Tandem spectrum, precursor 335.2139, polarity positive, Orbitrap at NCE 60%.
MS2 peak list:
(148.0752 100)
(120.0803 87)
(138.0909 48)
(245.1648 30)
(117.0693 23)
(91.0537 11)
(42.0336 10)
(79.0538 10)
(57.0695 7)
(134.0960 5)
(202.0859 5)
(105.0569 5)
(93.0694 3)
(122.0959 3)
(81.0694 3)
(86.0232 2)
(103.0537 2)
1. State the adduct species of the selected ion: [M+H]+
2. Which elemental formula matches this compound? C19H30N2OS
3. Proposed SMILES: CN(C)c1cccc(C(=O)N2CCCCC2CSC(C)(C)C)c1
